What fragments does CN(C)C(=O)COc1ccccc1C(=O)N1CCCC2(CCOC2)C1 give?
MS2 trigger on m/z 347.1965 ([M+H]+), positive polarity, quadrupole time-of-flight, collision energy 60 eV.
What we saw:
178.087;3%[C10H12NO2+] 154.123;3%[C9H16NO+] 150.092;17%[C9H12NO+] 135.045;92%[C8H7O2+] 133.029;3%[C8H5O2+] 121.030;3%[C7H5O2+] 106.064;5%[C7H8N+] 92.026;4%[C6H4O+] 86.060;100%[C4H8NO+] 79.055;7%[C6H7+] 77.039;21%[C6H5+] 72.044;6%[C3H6NO+]
